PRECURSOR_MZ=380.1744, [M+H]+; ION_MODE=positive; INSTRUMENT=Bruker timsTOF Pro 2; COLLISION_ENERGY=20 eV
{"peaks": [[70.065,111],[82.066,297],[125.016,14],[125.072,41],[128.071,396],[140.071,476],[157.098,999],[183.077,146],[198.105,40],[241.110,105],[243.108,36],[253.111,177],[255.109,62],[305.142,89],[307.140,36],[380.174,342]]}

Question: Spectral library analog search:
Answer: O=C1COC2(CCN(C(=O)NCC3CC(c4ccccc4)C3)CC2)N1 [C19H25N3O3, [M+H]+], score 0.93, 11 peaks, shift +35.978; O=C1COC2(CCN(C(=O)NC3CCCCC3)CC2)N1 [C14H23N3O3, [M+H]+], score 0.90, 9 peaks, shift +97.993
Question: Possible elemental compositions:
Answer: C16H29NO7S (+1.7 ppm), C19H26ClN3O3 (+2.3 ppm), C18H31Cl2NO3 (-2.6 ppm), C17H22F5N3O (-3.1 ppm); 78 CHNOPSFCl formulas within 10 ppm
Question: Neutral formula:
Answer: C19H26ClN3O3
Question: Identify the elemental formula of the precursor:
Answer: C19H27ClN3O3+
Question: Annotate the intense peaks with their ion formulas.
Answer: 253.111 C13H18ClN2O+, 241.110 C12H18ClN2O+, 183.077 C8H11N2O3+, 157.098 C7H13N2O2+, 140.071 C7H10NO2+, 128.071 C6H10NO2+, 82.066 C5H8N+, 70.065 C4H8N+
Question: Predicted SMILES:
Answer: CC(C)C(CNC(=O)N1CCC2(CC1)NC(=O)CO2)c1ccc(Cl)cc1
